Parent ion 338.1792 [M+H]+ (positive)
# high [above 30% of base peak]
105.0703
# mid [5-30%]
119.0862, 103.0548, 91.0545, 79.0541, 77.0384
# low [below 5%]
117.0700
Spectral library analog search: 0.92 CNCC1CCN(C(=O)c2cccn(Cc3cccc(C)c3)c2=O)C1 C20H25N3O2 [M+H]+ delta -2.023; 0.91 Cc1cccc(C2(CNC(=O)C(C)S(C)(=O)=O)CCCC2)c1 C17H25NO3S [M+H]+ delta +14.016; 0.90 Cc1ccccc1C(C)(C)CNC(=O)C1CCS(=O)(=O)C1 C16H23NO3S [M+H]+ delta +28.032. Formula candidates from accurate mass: C8H23ClF3N9 (+0.7 ppm), C13H22F3N5O2 (-1.9 ppm), C18H27NO3S (+2.3 ppm), C10H23F4N5O3 (-5.3 ppm); 29 CHNOPSFCl formulas within 10 ppm. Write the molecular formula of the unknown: C18H27NO3S. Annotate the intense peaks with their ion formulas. 119.0862 C9H11+; 91.0545 C7H7+; 79.0541 C6H7+; 77.0384 C6H5+. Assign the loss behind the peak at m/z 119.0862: C9H17NO3S. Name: 2-(cyclopentanesulfonyl)-N-[2-methyl-2-(4-methylphenyl)propyl]acetamide. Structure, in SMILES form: CC(C)(CNC(=O)CS(=O)(=O)C1CCCC1)c1ccc(C)cc1. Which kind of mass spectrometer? Bruker timsTOF Pro 2. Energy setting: 60 eV. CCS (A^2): 182.3.
